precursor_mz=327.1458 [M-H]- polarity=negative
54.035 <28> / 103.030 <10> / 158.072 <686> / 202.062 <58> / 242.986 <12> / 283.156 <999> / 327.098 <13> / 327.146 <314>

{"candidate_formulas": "C15H22F2N4S (-0.8 ppm), C17H20N4O3 (-1.4 ppm), C12H29ClN4S2 (+2.6 ppm), C14H26F2O4S (+3.3 ppm); 24 CHNOPSFCl formulas within 5 ppm", "formula": "C17H20N4O3", "fragments": "283.156 C16H19N4O-; 202.062 C10H8N3O2-; 158.072 C9H8N3-", "smiles": "Cn1nc(-c2ccncc2)cc1C(=O)N1CCCCC1CC(=O)O", "instrument": "Orbitrap ID-X", "collision_energy": "NCE 20"}
